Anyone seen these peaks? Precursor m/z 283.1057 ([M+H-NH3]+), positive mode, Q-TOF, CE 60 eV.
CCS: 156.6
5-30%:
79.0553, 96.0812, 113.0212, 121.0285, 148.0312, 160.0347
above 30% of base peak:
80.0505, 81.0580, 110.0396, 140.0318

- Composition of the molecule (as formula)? C14H16F3N3O
- Structure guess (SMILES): NC1CC12CC(NC(=O)Cc1cccc(C(F)(F)F)n1)C2
